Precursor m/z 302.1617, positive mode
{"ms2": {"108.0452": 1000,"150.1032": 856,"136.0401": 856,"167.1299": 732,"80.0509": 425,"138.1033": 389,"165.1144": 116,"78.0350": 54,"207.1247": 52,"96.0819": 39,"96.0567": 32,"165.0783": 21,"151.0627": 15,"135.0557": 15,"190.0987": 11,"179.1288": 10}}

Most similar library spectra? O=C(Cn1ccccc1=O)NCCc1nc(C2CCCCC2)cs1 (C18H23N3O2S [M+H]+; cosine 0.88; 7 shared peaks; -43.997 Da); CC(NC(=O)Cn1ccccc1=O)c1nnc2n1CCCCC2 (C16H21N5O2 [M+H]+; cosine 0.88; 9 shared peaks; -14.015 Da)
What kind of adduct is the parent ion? [M+H]+
Formulas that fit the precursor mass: C15H19N5O2 (+1.8 ppm), C10H20ClN9 (+4.7 ppm), C8H24N5O5P (+9.7 ppm), C13H18F3N5 (+9.9 ppm); 23 CHNOPSFCl formulas within 10 ppm
Top-ranked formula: C15H19N5O2
Q: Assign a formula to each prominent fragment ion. 167.1299 C8H15N4+, 165.1144 C8H13N4+, 150.1032 C8H12N3+, 138.1033 C7H12N3+, 136.0401 C7H6NO2+, 108.0452 C6H6NO+, 80.0509 C5H6N+, 78.0350 C5H4N+
Translate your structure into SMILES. O=C(Cn1ccccc1=O)NCc1nnc2n1CCCCC2
Compound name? 2-(2-oxo-1,2-dihydropyridin-1-yl)-N-({5H,6H,7H,8H,9H-[1,2,4]triazolo[4,3-a]azepin-3-yl}methyl)acetamide
MS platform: Bruker timsTOF Pro 2
CE: 40 eV
CCS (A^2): 168.4
